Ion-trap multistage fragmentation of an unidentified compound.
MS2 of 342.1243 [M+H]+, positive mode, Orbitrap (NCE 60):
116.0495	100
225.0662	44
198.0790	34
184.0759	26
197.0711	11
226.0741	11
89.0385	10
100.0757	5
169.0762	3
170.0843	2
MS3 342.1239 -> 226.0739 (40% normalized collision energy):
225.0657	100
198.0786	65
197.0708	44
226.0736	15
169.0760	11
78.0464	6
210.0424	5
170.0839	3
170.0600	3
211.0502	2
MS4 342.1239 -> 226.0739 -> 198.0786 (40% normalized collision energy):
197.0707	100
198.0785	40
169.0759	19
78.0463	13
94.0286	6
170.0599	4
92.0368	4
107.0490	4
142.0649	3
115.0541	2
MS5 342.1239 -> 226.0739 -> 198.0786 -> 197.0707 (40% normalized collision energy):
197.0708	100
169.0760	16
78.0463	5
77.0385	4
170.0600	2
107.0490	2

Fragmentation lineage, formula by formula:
C21H16N3O2+ -(C8H6N)-> C13H10N2O2+ -(CO)-> C12H10N2O+ -(H)-> C12H9N2O+
1. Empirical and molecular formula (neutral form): C21H15N3O2
2. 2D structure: c1(CN2C(=O)c3cccnc3Oc3ccc(C)cc32)ccc(C#N)cc1
